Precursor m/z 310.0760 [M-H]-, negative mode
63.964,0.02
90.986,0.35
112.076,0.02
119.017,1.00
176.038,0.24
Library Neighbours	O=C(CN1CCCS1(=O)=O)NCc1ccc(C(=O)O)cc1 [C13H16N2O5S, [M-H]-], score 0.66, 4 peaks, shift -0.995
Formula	C14H17NO5S
Fragments	176.038 C6H10NO3S-; 119.017 C4H7O2S-; 90.986 C2H3O2S-
Name	4-{[1-(1,1-dioxo-1lambda6-thiolan-2-yl)-N-methylformamido]methyl}benzoic acid
Smiles	C1CCS(=O)(=O)C1C(=O)N(C)Cc1ccc(C(=O)O)cc1
Instrument	Bruker timsTOF Pro 2
Collision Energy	40 eV
Ccs	181.7
